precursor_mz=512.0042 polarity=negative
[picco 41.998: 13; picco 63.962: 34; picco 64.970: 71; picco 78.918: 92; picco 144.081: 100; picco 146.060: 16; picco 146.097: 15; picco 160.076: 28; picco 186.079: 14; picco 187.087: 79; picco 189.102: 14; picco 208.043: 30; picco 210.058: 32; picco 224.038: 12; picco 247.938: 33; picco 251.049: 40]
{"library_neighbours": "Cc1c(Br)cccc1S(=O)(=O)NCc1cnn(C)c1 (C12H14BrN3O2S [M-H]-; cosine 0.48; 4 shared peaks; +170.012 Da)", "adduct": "[M+Cl]-", "formula": "C20H20BrN3O4S", "diagnostic_ions": "78.918 = bromide, 41.998 = cyanate", "smiles": "CC(=O)Nc1onc(C)c1-c1ccc(C)c(S(=O)(=O)NCc2ccc(Br)cc2)c1", "name": "N-[4-(3-{[(4-BROMOPHENYL)METHYL]SULFAMOYL}-4-METHYLPHENYL)-3-METHYL-1,2-OXAZOL-5-YL]ACETAMIDE", "instrument": "Orbitrap ID-X", "collision_energy": "60% (normalized)"}
